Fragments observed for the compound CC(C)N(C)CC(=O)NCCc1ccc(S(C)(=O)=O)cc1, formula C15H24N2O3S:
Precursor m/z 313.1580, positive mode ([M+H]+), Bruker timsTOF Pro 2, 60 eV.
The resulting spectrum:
abundant (>30%) | 86.097 [C5H12N+] 103.054 [C8H7+] 104.062 [C8H8+] 121.065
less abundant (5-30%) | 77.040 [C6H5+] 91.054 [C7H7+] 183.050 [C9H11O2S+]
low abundance (<5%) | 77.036 78.048 [C6H6+] 93.071 [C7H9+]
Ion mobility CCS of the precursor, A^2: 166.7
